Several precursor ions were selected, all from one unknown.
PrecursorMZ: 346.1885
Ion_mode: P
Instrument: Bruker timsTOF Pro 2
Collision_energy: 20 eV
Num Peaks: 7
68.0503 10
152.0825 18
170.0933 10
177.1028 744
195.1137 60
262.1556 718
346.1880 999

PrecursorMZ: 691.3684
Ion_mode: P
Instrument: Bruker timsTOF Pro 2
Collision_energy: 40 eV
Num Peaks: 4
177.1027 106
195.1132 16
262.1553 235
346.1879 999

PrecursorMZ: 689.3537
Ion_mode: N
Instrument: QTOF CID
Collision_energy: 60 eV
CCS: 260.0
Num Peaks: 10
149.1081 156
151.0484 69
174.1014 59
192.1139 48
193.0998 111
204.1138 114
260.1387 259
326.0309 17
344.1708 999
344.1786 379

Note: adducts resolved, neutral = 345.1812 from 346.1885 as [M+H]+; 345.1806 from 691.3684 as [2M+H]+; 345.1805 from 689.3537 as [2M-H]-.
Formula	C17H23N5O3
Fragments	from the [2M+H]+ precursor, 346.1879 C17H24N5O3+, 262.1553 C14H20N3O2+, 177.1027 C10H13N2O+
Smiles	o1nc(C)nc1C1CC(O)CN1C(=O)c1cc(C2CCCCC2)n[nH]1
